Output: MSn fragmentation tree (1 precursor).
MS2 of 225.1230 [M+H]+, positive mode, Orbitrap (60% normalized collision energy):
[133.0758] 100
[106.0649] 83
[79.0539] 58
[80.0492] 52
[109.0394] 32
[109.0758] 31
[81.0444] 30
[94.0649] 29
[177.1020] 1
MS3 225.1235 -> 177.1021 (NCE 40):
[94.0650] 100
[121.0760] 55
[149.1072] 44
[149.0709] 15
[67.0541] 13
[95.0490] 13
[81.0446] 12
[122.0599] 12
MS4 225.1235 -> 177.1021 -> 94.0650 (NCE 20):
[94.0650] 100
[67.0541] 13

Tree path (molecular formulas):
C11H17N2O3+ -(CH4O2)-> C10H13N2O+
1. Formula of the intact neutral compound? C11H16N2O3
2. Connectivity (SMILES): CCn1cc(C(=O)O)c(C2CCOCC2)n1
